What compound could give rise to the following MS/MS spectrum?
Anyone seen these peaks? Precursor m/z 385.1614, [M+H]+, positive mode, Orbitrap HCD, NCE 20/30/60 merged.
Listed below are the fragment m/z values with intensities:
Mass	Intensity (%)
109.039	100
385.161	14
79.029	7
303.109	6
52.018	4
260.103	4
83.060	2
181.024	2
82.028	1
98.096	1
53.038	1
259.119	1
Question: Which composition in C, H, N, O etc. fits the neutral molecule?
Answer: C18H20N6O4
Question: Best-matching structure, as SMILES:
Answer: Cn1cc(C(=O)NCC2CCN(C(=O)c3ncoc3-c3ccon3)CC2)cn1
